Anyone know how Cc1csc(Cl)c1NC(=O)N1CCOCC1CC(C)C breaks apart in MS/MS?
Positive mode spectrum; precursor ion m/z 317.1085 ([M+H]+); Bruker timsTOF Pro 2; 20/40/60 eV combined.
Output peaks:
strong (>30%): 317.1093 170.1182 144.1391 114.0557 83.0864
medium (5-30%): 88.0402 86.0608
weak (<5%): 145.9828 70.0297
